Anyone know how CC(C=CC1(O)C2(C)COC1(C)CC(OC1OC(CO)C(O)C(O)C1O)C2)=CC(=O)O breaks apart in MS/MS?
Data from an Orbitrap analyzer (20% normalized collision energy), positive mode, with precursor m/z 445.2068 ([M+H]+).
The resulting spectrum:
#Ion m/z	Int.	ion
265.1433	100	C15H21O4+
247.1329	19	C15H19O3+
217.1224	4	C14H17O2+
193.0859	3	C11H13O3+
235.1332	2	C14H19O3+
229.1225	2	C15H17O2+
